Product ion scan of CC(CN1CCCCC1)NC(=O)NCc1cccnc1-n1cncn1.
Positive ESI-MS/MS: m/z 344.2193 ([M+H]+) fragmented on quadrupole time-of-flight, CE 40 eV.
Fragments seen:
n	m/z	Rel. Int.	annotation
1	113.0718	10	C5H9N2O+
2	126.1285	58	C8H16N+
3	132.0560	3	C7H6N3+
4	159.0674	42	C8H7N4+
5	169.1344	100	C9H17N2O+
6	202.0728	2	C9H8N5O+
7	259.1302	6	C12H15N6O+
CCS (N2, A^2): 184.2
